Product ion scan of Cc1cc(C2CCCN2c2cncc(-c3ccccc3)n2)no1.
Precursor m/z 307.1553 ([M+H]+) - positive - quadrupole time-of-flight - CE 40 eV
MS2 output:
tall, over 30%:
224.1189 [C14H14N3+]
medium, 5 to 30%:
128.0502 155.0613 [C10H7N2+] 157.0764 [C10H9N2+] 196.0872 [C12H10N3+] 197.0974 198.1033 [C12H12N3+] 209.0952 236.1102
short, up to 5%:
118.0657 [C8H8N+] 158.0818 171.0916 184.0885 [C11H10N3+] 222.0992 248.1176 263.1299 [C16H15N4+]
Ion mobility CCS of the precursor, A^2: 176.8
